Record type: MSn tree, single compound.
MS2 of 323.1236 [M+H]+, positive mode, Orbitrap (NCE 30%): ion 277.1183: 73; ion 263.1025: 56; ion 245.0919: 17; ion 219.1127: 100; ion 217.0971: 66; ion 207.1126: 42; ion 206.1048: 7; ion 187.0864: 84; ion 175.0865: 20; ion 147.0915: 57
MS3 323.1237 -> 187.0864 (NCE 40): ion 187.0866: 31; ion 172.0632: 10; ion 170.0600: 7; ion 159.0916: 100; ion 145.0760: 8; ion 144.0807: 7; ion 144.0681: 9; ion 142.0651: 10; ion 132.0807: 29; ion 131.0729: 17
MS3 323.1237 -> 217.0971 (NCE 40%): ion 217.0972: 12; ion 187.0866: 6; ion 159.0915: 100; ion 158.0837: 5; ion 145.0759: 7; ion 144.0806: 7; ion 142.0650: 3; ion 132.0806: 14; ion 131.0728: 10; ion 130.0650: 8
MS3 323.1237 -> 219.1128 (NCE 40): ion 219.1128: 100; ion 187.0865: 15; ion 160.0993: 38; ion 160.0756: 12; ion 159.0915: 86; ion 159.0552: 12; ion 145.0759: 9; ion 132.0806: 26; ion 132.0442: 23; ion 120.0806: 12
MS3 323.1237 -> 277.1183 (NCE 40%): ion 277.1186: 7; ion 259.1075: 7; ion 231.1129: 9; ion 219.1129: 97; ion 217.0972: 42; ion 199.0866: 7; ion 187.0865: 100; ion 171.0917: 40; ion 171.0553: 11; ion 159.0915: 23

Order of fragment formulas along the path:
C15H19N2O6+ -(C4H8O5)-> C11H11N2O+
C15H19N2O6+ -(C3H6O4)-> C12H13N2O2+
C15H19N2O6+ -(C3H4O4)-> C12H15N2O2+
C15H19N2O6+ -(CH2O2)-> C14H17N2O4+
- What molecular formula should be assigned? C15H18N2O6
- Write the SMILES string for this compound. COC(=O)N1CCCc2cc(NC(=O)COCC(=O)O)ccc21
